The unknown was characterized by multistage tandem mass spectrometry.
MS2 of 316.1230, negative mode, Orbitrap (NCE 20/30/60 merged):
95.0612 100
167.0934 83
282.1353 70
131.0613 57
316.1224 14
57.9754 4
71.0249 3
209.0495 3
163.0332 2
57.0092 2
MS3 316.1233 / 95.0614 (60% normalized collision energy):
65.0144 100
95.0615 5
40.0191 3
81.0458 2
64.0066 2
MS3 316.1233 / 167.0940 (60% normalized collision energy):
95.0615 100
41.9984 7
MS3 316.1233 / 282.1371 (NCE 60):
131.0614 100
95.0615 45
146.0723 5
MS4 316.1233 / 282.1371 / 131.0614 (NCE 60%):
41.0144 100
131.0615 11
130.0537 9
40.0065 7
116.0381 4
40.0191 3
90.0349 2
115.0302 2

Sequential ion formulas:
C15H18N5OS-, minus C10H11N3OS gives C5H7N2-
C15H18N5OS-, minus C8H7NS gives C7H11N4O-
C15H18N5OS-, minus H2S gives C15H16N5O-
Which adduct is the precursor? [M-H]-
Assigned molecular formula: C15H19N5OS
Structure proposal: n1c(C)cc(C)n1CC(=O)NNC(=S)Nc1cccc(C)c1
Identify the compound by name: 2-[(3,5-dimethyl-1H-pyrazol-1-yl)acetyl]-N-(3-methylphenyl)hydrazinecarbothioamide
